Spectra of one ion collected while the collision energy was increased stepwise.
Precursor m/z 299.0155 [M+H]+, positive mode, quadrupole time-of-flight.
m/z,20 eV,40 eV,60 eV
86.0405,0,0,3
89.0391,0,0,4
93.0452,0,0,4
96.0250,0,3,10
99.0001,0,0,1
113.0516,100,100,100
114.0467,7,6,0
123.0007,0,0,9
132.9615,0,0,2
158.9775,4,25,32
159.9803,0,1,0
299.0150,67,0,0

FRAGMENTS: 113.0516 C5H6FN2+, 96.0250 C5H3FN+
FORMULA: C13H9Cl2FN2O
NAME: 2-(2,4-dichlorophenyl)-N-(3-fluoropyridin-4-yl)acetamide
SMILES: Clc1cc(Cl)ccc1CC(=O)Nc1ccncc1F
